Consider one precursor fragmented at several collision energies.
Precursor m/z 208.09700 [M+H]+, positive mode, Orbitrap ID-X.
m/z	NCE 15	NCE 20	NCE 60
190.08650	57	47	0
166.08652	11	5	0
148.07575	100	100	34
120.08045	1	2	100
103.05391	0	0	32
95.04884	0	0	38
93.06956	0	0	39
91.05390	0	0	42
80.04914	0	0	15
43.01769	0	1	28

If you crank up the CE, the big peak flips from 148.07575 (C9H10NO+) to 120.08045 (C8H10N+).
So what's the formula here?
C11H13NO3
Putative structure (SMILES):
CC(=O)Nc1c(C)cc(C)cc1C(=O)O
Identify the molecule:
2-acetamido-3,5-dimethylbenzoic acid
